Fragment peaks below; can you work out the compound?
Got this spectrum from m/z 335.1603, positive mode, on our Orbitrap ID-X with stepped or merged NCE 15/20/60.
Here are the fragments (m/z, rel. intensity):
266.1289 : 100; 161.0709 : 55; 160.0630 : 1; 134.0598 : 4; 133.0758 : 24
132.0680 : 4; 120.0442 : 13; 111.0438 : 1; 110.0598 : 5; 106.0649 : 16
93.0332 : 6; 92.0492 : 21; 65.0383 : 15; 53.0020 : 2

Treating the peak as [M+H]+ leaves a neutral of 335.1603 - 1.0073 = 334.1530 Da.
For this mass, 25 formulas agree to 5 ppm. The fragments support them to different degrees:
C10H22N8O3S -1.6 ppm, 79%
C18H18N6O -3.5 ppm, 100%
C10H20ClFN10 -4.4 ppm, 97%
Candidate C18H18N6O preferred (-3.5 ppm, RDBE 13); candidates such as C10H20ClFN10 achieve the same coverage only with more heteroatom kinds.
Top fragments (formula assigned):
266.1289 C16H16N3O+, loss of C2H3N3
161.0709 C9H9N2O+, loss of C9H10N4
134.0598 C8H8NO+, loss of C10H11N5
133.0758 C8H9N2+, loss of C10H10N4O
120.0442 C7H6NO+, loss of C11H13N5
106.0649 C7H8N+, loss of C11H11N5O
92.0492 C6H6N+, loss of C12H13N5O
Likely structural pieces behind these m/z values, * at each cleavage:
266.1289 *Cc1ccc(NC(=O)c2cnc(C)nc2C2CC2)cc1
161.0709 *C(=O)c1cnc(C)nc1C1CC1
134.0598 *Cc1ccc(NC(*)=O)cc1
133.0758 *c1cnc(C)nc1C1CC1
Hence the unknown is Cc1ncc(C(=O)Nc2ccc(Cn3cncn3)cc2)c(C2CC2)n1, corresponding to C18H18N6O.
